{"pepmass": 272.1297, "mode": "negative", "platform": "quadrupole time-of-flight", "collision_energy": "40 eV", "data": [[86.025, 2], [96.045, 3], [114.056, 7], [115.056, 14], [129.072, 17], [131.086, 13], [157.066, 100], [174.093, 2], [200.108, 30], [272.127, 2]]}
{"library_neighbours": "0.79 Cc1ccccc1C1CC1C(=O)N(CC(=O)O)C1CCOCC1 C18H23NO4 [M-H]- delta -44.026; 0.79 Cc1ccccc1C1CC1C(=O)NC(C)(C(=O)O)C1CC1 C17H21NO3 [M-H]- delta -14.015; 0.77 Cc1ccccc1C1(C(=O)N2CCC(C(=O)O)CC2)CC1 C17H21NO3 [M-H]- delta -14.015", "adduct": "[M-H]-", "formula": "C16H19NO3", "fragments": "200.108 C13H14NO-; 157.066 C11H9O-; 131.086 C10H11-; 129.072 C10H9-; 115.056 C9H7-", "groups": "carboxylic acid, amide, benzene ring", "smiles": "Cc1ccccc1C1CC1C(=O)NC1(C(=O)O)CCC1", "name": "1-[2-(2-methylphenyl)cyclopropaneamido]cyclobutane-1-carboxylic acid"}
